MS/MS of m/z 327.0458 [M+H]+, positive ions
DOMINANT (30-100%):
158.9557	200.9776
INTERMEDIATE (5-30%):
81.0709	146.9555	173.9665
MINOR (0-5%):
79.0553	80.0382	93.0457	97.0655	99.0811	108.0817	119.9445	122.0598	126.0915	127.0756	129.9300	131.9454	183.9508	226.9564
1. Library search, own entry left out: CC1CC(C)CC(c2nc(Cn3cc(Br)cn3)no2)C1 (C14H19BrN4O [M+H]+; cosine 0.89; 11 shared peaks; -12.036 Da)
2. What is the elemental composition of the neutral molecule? C12H15BrN4O2
3. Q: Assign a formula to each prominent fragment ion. 200.9776 C5H6BrN4+; 158.9557 C4H4BrN2+; 81.0709 C6H9+
4. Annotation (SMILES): C1C(C)OCCC1c1nc(Cn2cc(Br)cn2)no1
5. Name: 3-[(4-bromo-1H-pyrazol-1-yl)methyl]-5-(2-methyloxan-4-yl)-1,2,4-oxadiazole
6. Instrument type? Bruker timsTOF Pro 2
7. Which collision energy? 40 eV
8. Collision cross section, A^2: 168.6
